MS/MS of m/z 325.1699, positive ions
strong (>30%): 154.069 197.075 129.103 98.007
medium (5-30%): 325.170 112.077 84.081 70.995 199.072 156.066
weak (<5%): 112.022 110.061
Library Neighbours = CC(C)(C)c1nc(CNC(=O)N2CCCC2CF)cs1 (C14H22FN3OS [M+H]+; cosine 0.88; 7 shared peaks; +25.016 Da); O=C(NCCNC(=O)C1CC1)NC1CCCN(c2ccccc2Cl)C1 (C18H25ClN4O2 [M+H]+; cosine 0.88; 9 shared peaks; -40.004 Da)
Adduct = [M+H]+
Neutral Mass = 324.1620
Formula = C15H24N4O2S
Diagnostic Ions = 84.081 = tetrahydropyridinium (piperidine type)
Smiles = CC(C)(C)c1nc(CNC(=O)N2CCC(C(N)=O)CC2)cs1
Instrument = Bruker timsTOF Pro 2
Collision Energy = stepped 20/40/60 eV
Ccs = 176.5
